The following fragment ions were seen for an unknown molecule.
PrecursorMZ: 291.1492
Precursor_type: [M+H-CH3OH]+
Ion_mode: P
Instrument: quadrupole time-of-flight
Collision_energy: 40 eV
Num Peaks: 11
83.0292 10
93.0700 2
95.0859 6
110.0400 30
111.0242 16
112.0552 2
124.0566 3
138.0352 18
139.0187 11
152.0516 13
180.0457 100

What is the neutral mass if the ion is [M+H-CH3OH]+? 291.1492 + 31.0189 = 322.1681 Da.
Accurate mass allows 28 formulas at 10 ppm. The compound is C17H23FN2O3 (-3.5 ppm, 7 rings plus double bonds).
Annotated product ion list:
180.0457 C9H7FNO2+, loss of C7H13N
152.0516 C8H7FNO+, loss of C8H13NO
138.0352 C7H5FNO+, loss of C9H15NO
110.0400 C6H5FN+, loss of C10H15NO2
95.0859 C7H11+, loss of C9H9FN2O2
Portions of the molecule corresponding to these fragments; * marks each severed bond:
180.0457 *C(=O)c1cc(NC(C)=O)ccc1F
152.0516 *c1cc(NC(C)=O)ccc1F
110.0400 *Nc1ccc(F)c(*)c1
95.0859 *C1CC(*)(C)C1(C)C
This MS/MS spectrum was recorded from COC1(C)CC(NC(=O)c2cc(NC(C)=O)ccc2F)C1(C)C, which has the formula C17H23FN2O3.
